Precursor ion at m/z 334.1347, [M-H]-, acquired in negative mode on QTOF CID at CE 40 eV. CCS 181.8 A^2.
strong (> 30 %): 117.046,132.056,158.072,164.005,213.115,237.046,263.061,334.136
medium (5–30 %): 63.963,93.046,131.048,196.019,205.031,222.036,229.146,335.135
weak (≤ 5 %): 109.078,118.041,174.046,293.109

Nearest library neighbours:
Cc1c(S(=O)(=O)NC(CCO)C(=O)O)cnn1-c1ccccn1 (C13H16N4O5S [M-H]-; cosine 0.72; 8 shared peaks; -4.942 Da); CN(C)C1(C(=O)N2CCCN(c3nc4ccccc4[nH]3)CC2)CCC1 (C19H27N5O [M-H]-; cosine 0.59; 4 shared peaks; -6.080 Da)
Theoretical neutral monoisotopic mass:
335.1416
Proposed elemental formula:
C15H21N5O2S
Which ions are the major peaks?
293.109 C13H17N4O2S-; 263.061 C11H11N4O2S-; 237.046 C9H9N4O2S-; 222.036 C9H8N3O2S-; 196.019 C7H6N3O2S-; 63.963 O2S-
Substructure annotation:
secondary amine, sulfonamide, pyridine, pyrrolidine, pyrazole
SMILES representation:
c1(-n2ncc(S(=O)(=O)NC3CCNC3(C)C)c2C)ccccn1
